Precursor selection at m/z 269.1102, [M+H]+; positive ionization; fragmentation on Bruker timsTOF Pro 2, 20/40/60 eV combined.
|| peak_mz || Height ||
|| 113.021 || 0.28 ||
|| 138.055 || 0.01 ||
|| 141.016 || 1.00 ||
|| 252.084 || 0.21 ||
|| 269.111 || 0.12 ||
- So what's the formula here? C13H14F2N2O2
- Deduced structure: CC1CN(C(=O)c2ccc(F)cc2F)CC1C(N)=O
